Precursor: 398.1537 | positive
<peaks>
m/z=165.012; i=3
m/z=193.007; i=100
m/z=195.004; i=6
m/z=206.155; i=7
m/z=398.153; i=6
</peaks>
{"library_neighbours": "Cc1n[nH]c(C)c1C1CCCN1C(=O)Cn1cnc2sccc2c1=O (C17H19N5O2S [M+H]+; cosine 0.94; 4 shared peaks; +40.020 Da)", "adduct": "[M+H]+", "formula": "C21H23N3O3S", "fragments": "206.155 C13H20NO+; 193.007 C8H5N2O2S+; 165.012 C7H5N2OS+", "smiles": "COc1ccc(C2CCCCCN2C(=O)Cn2cnc3sccc3c2=O)cc1", "name": "3-{2-[2-(4-methoxyphenyl)azepan-1-yl]-2-oxoethyl}-3H,4H-thieno[2,3-d]pyrimidin-4-one", "instrument": "Bruker timsTOF Pro 2", "collision_energy": "20 eV", "ccs": "189.9"}
